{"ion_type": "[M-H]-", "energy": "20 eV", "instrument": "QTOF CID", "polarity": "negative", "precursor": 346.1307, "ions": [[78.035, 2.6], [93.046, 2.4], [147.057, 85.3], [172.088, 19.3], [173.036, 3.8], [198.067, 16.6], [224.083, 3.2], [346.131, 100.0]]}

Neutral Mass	347.1382
Precursor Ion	C19H16N5O2-
Fragments	224.083 C13H10N3O-; 198.067 C11H8N3O-; 173.036 C9H5N2O2-; 172.088 C10H10N3-; 147.057 C8H7N2O-
Formula	C19H17N5O2
Rdbe	14
Groups	amide, lactam, benzene ring, pyridine, pyrazole
Smiles	n1cc(C(=O)Nc2ccc3c(c2)C(=O)NC3)c(CC)n1-c1ccccn1
